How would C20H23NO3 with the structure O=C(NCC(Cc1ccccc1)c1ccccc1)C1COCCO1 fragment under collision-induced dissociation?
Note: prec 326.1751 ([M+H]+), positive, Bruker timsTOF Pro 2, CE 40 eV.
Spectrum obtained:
30-100%: 91.0544 [C7H7+], 117.0703 [C9H9+]
5-30%: 87.0441 [C4H7O2+]
0-5%: 115.0544 [C9H7+]
Ion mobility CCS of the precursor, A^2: 178.6
